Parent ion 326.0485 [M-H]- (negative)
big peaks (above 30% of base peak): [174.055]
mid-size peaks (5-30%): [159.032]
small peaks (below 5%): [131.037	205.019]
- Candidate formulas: C11H16Cl2FN3O3 (+1.5 ppm), C9H14F5NO4S (-1.8 ppm), C10H16ClFN3O4P (+2.1 ppm), C17H13NO4S (-2.3 ppm); 42 CHNOPSFCl formulas within 5 ppm
- Best-fit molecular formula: C17H13NO4S
- What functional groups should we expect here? carboxylic acid, benzene ring, pyridine
- Any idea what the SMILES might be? Cn1c(=O)c(Sc2ccccc2C(=O)O)c(O)c2ccccc21
- Instrument: Orbitrap ID-X
- Which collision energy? NCE 60%
